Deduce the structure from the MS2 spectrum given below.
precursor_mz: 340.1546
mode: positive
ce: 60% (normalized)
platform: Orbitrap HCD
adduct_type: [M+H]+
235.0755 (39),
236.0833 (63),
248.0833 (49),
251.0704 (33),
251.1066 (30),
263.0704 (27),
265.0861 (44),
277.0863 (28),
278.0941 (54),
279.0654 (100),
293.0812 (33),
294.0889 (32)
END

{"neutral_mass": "339.1471", "precursor_ion": "C20H22NO4+", "fragments": "279.0654 C17H11O4+, 278.0941 C18H14O3+, 236.0833 C16H12O2+", "formula": "C20H21NO4", "rdbe": "11", "class": "Alkaloids and derivatives / Aporphines", "groups": "methoxy; tertiary amine; benzene ring", "smiles": "COc1ccc2c(c1OC)CC1c3c(cc4c(c3-2)OCO4)CCN1C", "name": "Crebanine"}
